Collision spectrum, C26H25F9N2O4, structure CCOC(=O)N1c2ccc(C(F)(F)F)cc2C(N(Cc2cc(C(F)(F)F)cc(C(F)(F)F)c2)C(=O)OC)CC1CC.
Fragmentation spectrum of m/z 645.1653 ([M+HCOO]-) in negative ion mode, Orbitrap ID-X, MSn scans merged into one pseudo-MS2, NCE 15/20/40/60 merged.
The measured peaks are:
44.9978	100	CHO2-
227.0293	31
340.0389	9
371.1196	6
